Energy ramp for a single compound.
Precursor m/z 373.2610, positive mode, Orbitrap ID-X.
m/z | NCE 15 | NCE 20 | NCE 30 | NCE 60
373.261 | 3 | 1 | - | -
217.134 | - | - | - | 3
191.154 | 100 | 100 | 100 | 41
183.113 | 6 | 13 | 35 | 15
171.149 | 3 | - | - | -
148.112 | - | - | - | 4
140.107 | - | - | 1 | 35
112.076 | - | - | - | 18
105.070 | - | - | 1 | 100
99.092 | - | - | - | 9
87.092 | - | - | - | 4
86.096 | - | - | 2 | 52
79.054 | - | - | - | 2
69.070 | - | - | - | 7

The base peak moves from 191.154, C12H19N2+, at the lowest energy to 105.070, C8H9+, at the highest.
adduct: [M+H]+
fragments: 191.154 C12H19N2+; 183.113 C9H15N2O2+; 140.107 C8H14NO+; 112.076 C6H10NO+; 105.070 C8H9+; 86.096 C5H12N+
formula: C21H32N4O2
smiles: O=C(CCNC(=O)N1CCN(CCc2ccccc2)CC1)N1CCCCC1
